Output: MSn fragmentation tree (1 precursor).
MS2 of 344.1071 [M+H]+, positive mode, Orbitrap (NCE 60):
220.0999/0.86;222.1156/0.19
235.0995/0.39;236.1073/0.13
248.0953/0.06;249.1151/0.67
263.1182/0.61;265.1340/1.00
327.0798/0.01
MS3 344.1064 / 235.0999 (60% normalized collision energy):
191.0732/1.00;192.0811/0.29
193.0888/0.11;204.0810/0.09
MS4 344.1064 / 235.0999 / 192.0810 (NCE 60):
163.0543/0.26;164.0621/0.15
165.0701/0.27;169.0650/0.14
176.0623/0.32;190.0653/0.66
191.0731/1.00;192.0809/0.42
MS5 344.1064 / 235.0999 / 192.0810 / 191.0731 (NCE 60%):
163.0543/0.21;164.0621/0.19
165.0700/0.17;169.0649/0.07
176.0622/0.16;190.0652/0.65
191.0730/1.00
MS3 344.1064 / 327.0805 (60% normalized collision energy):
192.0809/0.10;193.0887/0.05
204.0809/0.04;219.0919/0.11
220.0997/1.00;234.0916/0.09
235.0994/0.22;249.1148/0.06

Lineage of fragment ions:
C17H18N3O3S+, minus CH5N2O2S gives C16H13NO+, minus C2H3O gives C14H10N+, minus H gives C14H9N+
C17H18N3O3S+, minus H3N gives C17H15N2O3S+
Formula: C17H17N3O3S
Smiles: COc1ccc2c(-c3ccc(CNS(N)(=O)=O)cc3)ccnc2c1
Name: Enpp-1-IN-1
